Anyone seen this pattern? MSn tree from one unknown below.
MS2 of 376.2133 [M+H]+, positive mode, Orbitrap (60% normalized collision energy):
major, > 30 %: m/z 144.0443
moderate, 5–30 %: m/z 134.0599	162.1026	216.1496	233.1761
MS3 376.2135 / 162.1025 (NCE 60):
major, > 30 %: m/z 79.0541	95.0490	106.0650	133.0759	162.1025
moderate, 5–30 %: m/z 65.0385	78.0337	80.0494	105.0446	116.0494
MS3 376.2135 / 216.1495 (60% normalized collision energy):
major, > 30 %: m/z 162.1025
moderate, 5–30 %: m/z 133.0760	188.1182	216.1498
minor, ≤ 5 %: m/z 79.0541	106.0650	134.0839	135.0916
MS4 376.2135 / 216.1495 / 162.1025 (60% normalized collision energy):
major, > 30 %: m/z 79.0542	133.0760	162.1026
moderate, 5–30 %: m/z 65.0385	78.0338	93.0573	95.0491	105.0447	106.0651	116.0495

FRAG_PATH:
C22H26N5O+, minus C13H14N2O gives C9H12N3+
C22H26N5O+, minus C9H8N2O gives C13H18N3+, minus C4H6 gives C9H12N3+
Formula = C22H25N5O
Smiles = O=C(NC1CCN(c2cc3c(nn2)CCCC3)CC1)c1cccc2[nH]ccc12
